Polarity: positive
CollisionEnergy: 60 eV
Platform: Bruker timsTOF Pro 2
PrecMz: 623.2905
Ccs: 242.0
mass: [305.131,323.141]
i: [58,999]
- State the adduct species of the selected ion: [2M+Na]+
- What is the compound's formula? C14H24N2O3S
- Looking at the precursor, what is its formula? C28H48N4NaO6S2+
